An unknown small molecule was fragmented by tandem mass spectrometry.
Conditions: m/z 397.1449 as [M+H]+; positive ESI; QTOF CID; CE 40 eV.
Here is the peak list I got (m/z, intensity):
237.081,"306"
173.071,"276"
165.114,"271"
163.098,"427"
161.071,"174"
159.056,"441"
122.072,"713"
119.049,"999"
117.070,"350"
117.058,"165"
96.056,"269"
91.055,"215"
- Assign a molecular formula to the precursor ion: C19H21N6O2S+
- Ion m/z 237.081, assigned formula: C10H13N4OS+
- What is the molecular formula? C19H20N6O2S
- Groups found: amide, thioether, benzene ring, piperazine, pyrimidine
- Report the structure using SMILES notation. Cc1ccc(-c2nnc(SCC(=O)N3CCN(c4ncccn4)CC3)o2)cc1
